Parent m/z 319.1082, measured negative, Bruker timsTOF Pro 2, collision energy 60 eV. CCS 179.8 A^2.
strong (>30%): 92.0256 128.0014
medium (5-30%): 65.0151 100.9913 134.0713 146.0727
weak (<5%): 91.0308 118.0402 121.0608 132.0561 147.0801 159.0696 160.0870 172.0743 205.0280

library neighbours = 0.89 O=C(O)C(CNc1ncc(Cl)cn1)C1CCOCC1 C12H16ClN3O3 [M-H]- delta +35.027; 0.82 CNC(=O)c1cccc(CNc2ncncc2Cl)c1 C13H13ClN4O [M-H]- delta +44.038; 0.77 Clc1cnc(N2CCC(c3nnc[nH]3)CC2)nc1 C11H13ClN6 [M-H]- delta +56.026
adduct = [M-H]-
formula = C14H17ClN6O
groups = methoxy, pyrrolidine, pyrimidine, aryl chloride
smiles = COC1CC(c2nc(C3CC3)n[nH]2)N(c2ncc(Cl)cn2)C1
